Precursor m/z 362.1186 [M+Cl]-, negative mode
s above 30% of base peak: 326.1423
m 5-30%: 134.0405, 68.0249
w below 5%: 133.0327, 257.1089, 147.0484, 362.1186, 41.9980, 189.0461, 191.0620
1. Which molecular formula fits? C17H18FN5O
2. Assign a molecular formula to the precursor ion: C17H18ClFN5O-
3. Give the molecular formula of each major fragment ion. 326.1423 C17H17FN5O-, 257.1089 C15H14FN2O-, 134.0405 C8H5FN-, 133.0327 C8H4FN-, 68.0249 C2H2N3-
4. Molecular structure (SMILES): c1cnnn1CC1CCCN(C(=O)c2cc3cc(F)ccc3[nH]2)C1
5. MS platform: Orbitrap ID-X
6. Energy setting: NCE 15/20/60 merged
